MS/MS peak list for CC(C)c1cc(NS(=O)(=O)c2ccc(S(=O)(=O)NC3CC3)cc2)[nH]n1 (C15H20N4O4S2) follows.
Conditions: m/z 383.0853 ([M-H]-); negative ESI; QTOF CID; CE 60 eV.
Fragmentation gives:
|m/z|相対強度|帰属|
|---|---|---|
|263.0726|8||
|262.0649|3|C12H12N3O2S-|
|248.0494|9|C11H10N3O2S-|
|212.0388|4||
|199.1110|6||
|196.0432|11|C9H10NO2S-|
|155.9881|4||
|139.9938|100||
|120.0124|13|C3H6NO2S-|
|108.0210|4||
|93.0345|4||
|92.0260|3||
|76.0317|32|C6H4-|
